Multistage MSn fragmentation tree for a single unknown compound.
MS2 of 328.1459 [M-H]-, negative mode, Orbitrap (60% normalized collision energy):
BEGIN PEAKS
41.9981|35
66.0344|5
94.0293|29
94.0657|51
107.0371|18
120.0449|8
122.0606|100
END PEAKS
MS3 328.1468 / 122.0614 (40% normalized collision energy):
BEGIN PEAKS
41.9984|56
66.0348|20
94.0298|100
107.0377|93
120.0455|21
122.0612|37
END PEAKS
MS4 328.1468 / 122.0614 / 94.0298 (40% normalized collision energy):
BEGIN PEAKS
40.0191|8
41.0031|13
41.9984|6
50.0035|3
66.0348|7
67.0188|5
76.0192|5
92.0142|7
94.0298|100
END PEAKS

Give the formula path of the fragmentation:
C18H19FN3O2-, minus C11H11FN2O gives C7H8NO-, minus C2H4 gives C5H4NO-
formula	C18H20FN3O2
smiles	CCc1cc(C(=O)NC2CCN(c3ccccc3F)C2)cc(=O)[nH]1
name	6-ethyl-N-[1-(2-fluorophenyl)pyrrolidin-3-yl]-2-oxo-1,2-dihydropyridine-4-carboxamide
